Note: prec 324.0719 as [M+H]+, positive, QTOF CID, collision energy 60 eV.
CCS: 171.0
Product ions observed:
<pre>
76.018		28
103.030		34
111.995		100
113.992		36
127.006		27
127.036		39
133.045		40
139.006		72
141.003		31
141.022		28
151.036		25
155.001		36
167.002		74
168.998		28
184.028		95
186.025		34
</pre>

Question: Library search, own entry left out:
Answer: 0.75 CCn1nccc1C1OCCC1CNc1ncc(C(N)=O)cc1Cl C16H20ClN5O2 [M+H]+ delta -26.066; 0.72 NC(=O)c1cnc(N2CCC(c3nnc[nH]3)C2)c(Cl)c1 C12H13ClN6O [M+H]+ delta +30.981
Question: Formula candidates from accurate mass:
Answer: C8H19Cl2N3O6 (-1.4 ppm), C15H12ClF2N3O (+2.9 ppm), C9H14ClN5O6 (+4.2 ppm), C18H11ClFN3 (+6.4 ppm), C7H13F4N5O3S (-9.0 ppm); 74 CHNOPSFCl formulas within 10 ppm
Question: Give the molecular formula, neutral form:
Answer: C15H12ClF2N3O
Question: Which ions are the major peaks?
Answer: 184.028 C7H7ClN3O+, 167.002 C7H4ClN2O+, 111.995 C5H3ClN+
Question: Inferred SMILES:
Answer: NC(=O)c1cnc(N2CCc3c(F)ccc(F)c3C2)c(Cl)c1
